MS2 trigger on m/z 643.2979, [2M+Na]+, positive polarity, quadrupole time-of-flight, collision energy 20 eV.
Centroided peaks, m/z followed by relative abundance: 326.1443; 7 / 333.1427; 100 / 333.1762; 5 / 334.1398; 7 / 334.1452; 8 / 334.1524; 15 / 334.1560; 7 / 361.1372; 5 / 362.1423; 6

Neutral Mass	310.1542
Formula	C16H18N6O
Fragments	333.1427 C16H18N6NaO+
